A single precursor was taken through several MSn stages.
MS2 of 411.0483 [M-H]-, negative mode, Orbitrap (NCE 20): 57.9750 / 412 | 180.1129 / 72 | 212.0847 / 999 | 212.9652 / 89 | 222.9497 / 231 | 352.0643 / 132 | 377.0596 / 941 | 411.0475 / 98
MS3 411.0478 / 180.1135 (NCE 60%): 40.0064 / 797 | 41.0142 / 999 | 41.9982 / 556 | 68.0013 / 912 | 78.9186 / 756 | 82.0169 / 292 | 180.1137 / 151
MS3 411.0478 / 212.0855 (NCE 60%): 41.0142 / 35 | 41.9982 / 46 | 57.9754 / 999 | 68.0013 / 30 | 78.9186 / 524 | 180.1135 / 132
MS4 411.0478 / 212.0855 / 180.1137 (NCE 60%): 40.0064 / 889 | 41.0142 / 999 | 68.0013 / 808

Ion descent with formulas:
C16H20BrN4O2S-, minus C7H6BrNO gives C9H14N3OS-, minus S gives C9H14N3O-
1. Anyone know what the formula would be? C16H21BrN4O2S
2. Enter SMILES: O=C(CCN1CCCCC1)NNC(=S)NC(=O)c1ccc(Br)cc1
